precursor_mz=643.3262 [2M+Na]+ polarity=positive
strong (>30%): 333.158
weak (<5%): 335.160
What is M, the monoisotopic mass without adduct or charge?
310.1681
Suggest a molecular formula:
C19H22N2O2
Annotated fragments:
333.158 C19H22N2NaO2+
Instrument:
Bruker timsTOF Pro 2
Which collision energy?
20 eV
CCS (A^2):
240.8
